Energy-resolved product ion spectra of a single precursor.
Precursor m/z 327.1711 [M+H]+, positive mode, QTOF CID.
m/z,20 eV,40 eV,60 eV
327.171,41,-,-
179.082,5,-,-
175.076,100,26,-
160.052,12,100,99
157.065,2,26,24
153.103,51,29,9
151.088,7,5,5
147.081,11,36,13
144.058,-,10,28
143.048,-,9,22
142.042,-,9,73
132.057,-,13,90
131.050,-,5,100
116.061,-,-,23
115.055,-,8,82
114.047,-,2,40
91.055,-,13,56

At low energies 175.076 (C11H11O2+) dominates the spectrum; 131.050 (C9H7O+) does so at high energies.
- Main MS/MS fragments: 175.076 C11H11O2+; 160.052 C10H8O2+; 157.065 C11H9O+; 153.103 C8H13N2O+; 147.081 C10H11O+; 144.058 C10H8O+; 142.042 C10H6O+; 132.057 C9H8O+
- Empirical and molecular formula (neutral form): C19H22N2O3
- SMILES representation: COc1ccc(C2CC2C(=O)N2CCC(c3ncco3)CC2)cc1
- Exam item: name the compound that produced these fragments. rac-1-[(1R,2R)-2-(4-methoxyphenyl)cyclopropanecarbonyl]-4-(1,3-oxazol-2-yl)piperidine
